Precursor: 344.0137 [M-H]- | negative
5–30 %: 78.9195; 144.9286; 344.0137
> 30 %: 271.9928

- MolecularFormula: C13H16BrNO5
- Which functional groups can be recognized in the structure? carboxylic acid, amide, furan, aryl bromide
- Molecular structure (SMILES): O=C(O)CCN(CC1CCCO1)C(=O)c1ccc(Br)o1
- Compound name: 3-[1-(5-bromofuran-2-yl)-N-[(oxolan-2-yl)methyl]formamido]propanoic acid
- MS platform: Bruker timsTOF Pro 2
- Which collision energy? 20 eV
- Collision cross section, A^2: 174.9
